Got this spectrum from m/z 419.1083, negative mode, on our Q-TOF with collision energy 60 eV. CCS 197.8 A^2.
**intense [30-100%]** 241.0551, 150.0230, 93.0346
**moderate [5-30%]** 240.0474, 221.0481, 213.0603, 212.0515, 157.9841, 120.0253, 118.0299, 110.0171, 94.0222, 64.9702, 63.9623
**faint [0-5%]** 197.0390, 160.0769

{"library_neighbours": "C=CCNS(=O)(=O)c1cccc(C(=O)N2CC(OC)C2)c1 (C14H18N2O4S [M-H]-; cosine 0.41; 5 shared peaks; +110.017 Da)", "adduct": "[M-H]-", "formula": "C20H21FN2O5S", "smiles": "O=C(NC1CCOc2ccccc21)c1ccc(F)c(S(=O)(=O)N2CCOCC2)c1", "name": "N-(3,4-dihydro-2H-1-benzopyran-4-yl)-4-fluoro-3-(morpholine-4-sulfonyl)benzamide"}
